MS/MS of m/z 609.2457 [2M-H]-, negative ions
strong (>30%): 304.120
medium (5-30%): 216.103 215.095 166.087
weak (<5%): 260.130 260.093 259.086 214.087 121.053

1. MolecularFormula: C16H19NO5
2. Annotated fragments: 304.120 C16H18NO5-, 260.093 C14H14NO4-, 216.103 C13H14NO2-, 215.095 C13H13NO2-, 166.087 C9H12NO2-, 121.053 C7H7NO-
3. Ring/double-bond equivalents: 8
4. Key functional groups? carboxylic acid; amide; alcohol; benzene ring
5. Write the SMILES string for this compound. Cc1cc(NC(=O)C23CC(C(=O)O)(C2)C3)ccc1OCCO
6. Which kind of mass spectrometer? Bruker timsTOF Pro 2
7. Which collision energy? 40 eV
8. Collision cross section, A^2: 268.7
